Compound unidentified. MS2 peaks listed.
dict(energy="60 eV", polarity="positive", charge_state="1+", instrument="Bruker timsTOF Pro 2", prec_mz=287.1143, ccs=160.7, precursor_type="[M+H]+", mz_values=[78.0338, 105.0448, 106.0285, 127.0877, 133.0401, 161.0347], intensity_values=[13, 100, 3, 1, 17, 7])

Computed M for [M+H]+: 287.1143 - 1.0073 = 286.1070
There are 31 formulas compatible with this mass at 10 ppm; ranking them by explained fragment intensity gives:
C14H14N4O3 +1.5 ppm, 100%
C9H15ClN8O +4.5 ppm, 100%
C8H15N8O2P +5.1 ppm, 100%
C11H15FN4O4 -2.5 ppm, 95%
Candidate C14H14N4O3 preferred (+1.5 ppm, RDBE 10); candidates such as C9H15ClN8O achieve the same coverage only with more heteroatom kinds.
Product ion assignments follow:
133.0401 C7H5N2O+, loss of C7H10N2O2
106.0285 C6H4NO+, loss of C8H11N3O2
105.0448 C6H5N2+, loss of C8H10N2O3
Substructure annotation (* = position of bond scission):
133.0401 *c1cccc2[nH]c(=O)[nH]c12
On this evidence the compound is 4-[3-(oxan-3-yl)-1,2,4-oxadiazol-5-yl]-2,3-dihydro-1H-1,3-benzodiazol-2-one (C14H14N4O3), SMILES C1COCC(c2noc(-c3cccc4[nH]c(=O)[nH]c34)n2)C1.
